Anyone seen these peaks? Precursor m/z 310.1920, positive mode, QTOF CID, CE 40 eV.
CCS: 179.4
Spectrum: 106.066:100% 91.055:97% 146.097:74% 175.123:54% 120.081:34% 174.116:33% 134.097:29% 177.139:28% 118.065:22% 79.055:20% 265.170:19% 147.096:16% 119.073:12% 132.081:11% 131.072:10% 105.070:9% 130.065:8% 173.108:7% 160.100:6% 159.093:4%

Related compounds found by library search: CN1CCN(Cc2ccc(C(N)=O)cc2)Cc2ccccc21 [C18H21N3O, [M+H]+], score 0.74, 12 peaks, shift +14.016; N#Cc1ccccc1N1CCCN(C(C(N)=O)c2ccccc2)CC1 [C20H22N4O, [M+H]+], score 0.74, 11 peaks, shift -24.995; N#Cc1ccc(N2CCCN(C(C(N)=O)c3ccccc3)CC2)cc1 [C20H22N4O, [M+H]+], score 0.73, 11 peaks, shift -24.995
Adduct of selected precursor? [M+H]+
Neutral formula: C19H23N3O
Identify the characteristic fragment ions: 91.055 = benzyl/tropylium
Give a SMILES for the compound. c1cccc(C)c1N1CCN(C(=O)C(N)c2ccccc2)CC1
